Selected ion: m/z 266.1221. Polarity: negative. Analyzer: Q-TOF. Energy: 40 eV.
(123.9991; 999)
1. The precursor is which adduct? [M-H]-
2. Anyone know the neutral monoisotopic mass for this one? 267.1293
3. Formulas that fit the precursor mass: C14H21NO2S (+0.3 ppm), C7H18FN7OS (+6.1 ppm), C11H20ClF2N3 (-7.5 ppm), C11H23Cl2N3 (+9.3 ppm); 13 CHNOPSFCl formulas within 10 ppm
4. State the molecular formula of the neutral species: C14H21NO2S
5. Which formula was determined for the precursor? C14H20NO2S-
6. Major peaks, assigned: 123.9991 C6H4OS-
7. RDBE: 5
8. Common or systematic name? 2-[(4-hydroxyphenyl)sulfanyl]-N-(2-methylbutan-2-yl)propanamide
9. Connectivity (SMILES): CCC(C)(C)NC(=O)C(C)Sc1ccc(O)cc1
